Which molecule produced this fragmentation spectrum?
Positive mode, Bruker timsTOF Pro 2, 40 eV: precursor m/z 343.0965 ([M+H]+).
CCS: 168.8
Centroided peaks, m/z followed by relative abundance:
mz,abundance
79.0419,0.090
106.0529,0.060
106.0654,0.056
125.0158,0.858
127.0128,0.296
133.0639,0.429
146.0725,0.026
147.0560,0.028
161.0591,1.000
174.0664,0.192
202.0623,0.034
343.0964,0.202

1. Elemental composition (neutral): C17H15ClN4O2
2. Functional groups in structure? amide, benzene ring, aryl chloride
3. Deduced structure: C(Oc1cccc(-n2cncn2)c1)C(=O)NCc1ccc(Cl)cc1
4. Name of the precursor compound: N-[(4-chlorophenyl)methyl]-2-[3-(1H-1,2,4-triazol-1-yl)phenoxy]acetamide
